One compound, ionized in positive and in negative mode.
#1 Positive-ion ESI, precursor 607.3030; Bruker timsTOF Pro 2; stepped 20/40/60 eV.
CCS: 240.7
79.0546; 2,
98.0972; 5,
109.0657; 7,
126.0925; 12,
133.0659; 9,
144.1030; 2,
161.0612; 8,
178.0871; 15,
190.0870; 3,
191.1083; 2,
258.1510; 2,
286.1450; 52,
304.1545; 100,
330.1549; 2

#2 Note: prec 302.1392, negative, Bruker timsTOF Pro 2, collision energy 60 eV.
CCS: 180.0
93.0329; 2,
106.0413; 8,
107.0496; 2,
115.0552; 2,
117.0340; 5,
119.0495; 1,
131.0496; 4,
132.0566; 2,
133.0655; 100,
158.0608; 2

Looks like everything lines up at 303.1479 from 607.3030 as [2M+H]+; 303.1465 from 302.1392 as [M-H]- neutral.
Determine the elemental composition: C17H21NO4. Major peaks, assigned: from the [M-H]- precursor, 133.0655 C9H9O-; 131.0496 C9H7O-; 117.0340 C8H5O-; 106.0413 C7H6O-. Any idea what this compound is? 2-(cyclopropylmethyl)-3-[(3,4-dihydro-2H-1-benzopyran-3-yl)formamido]propanoic acid. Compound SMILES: O=C(O)C(CNC(=O)C1COc2ccccc2C1)CC1CC1.
